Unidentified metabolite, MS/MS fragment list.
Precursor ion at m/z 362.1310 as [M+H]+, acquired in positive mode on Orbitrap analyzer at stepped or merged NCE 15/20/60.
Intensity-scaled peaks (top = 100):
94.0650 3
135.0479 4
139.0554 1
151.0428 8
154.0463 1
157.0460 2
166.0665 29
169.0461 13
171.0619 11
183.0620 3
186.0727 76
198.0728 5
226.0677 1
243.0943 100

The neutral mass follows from [M+H]+ as 362.1310 - 1.0073 = 361.1237 Da.
Taking C18H17F2N3O3 from the 46 candidates at 5 ppm (-0.2 ppm error, RDBE 11).
Fragments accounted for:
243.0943 C11H13F2N2O2+, loss of C7H5NO
186.0727 C9H10F2NO+, loss of C9H8N2O2
171.0619 C9H9F2O+, loss of C9H9N3O2
169.0461 C9H7F2O+, loss of C9H11N3O2
166.0665 C9H9FNO+, loss of C9H9FN2O2
Formula C18H17F2N3O3 - structure COc1cc(F)c(C2CNC(=O)C2NC(=O)Nc2ccccc2)c(F)c1.
